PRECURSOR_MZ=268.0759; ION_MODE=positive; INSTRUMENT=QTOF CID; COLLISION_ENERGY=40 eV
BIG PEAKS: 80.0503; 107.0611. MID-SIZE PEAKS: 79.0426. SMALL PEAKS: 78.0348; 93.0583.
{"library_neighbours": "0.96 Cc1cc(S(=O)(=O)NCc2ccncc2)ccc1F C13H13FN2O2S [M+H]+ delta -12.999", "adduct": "[M+H]+", "neutral_mass": "267.0678", "candidate_formulas": "C19H9NO (+0.8 ppm), C11H10F5NO (+1.4 ppm), C11H13N3O3S (+3.2 ppm); 29 CHNOPSFCl formulas within 10 ppm", "formula": "C11H13N3O3S", "fragments": "107.0611 C6H7N2+; 93.0583 C6H7N+; 80.0503 C5H6N+; 79.0426 C5H5N+", "smiles": "O=S(=O)(NCc1ccncc1)c1c(C)noc1C"}
